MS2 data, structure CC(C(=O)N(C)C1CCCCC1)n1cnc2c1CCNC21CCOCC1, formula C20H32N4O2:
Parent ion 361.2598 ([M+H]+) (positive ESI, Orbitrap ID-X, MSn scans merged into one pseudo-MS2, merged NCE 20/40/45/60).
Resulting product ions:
ProductMz	Intensity	Annotation
44.0495	25	C2H6N+
55.0542	60	C4H7+
58.0651	92	C3H8N+
112.1120	100	C7H14N+
140.1433	97	C9H18N+
204.0632	32
332.2332	95	C19H30N3O2+
361.2600	57	C20H33N4O2+
